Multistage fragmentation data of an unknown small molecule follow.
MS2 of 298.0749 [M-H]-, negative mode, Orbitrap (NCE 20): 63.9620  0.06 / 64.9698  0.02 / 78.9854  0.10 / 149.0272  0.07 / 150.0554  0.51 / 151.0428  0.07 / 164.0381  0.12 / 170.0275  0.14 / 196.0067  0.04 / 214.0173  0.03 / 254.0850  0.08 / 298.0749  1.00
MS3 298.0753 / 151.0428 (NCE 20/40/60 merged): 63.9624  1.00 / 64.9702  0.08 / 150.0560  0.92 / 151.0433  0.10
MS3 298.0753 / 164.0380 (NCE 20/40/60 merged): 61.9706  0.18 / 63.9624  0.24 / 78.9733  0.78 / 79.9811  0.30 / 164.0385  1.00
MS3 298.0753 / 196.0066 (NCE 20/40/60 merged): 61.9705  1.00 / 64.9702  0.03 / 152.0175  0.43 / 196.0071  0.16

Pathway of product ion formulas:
C13H16NO5S-, minus C8H5NO2 gives C5H11O3S-
C13H16NO5S-, minus C8H6O2 gives C5H10NO3S-
C13H16NO5S-, minus C5H10O2 gives C8H6NO3S-
{"formula": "C13H17NO5S", "smiles": "O=C(O)c1cccc(CNS(=O)(=O)CC2CCCO2)c1"}
